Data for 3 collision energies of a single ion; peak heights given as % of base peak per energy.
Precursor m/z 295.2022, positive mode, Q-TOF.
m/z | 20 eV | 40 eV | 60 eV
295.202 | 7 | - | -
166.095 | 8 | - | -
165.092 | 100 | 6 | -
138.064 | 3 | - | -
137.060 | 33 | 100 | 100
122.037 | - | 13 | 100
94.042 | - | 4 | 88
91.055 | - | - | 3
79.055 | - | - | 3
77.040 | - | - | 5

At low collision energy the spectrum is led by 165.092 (C10H13O2+); at high energy, 137.060 (C8H9O2+) takes over.
Ion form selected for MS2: [M+H]+
Product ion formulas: 165.092 C10H13O2+, 137.060 C8H9O2+, 122.037 C7H6O2+, 94.042 C6H6O+
Molecular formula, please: C16H26N2O3
Which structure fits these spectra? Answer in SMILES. CCOc1ccc(CNCC2CN(C)CCO2)cc1OC
Proper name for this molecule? [(4-ethoxy-3-methoxyphenyl)methyl][(4-methylmorpholin-2-yl)methyl]amine
